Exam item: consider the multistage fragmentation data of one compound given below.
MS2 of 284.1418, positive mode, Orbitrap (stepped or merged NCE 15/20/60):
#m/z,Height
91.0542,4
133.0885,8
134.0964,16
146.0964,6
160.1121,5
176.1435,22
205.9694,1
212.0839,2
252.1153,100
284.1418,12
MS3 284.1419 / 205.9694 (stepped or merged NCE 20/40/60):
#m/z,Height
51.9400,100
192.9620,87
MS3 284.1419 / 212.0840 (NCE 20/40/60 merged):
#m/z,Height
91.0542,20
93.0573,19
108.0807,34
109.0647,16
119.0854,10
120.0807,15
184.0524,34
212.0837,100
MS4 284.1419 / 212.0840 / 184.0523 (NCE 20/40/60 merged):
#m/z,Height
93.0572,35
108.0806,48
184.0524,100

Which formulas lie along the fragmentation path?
C15H23ClNO2+, minus C4H8O gives C11H15ClNO+, minus C2H4 gives C9H11ClNO+
1. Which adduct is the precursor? [M+H]+
2. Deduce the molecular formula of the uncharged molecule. C15H22ClNO2
3. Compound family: Anilides
4. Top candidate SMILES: CCc1cccc(C)c1N(C(=O)CCl)C(C)COC
5. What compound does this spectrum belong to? S-Metolachlor
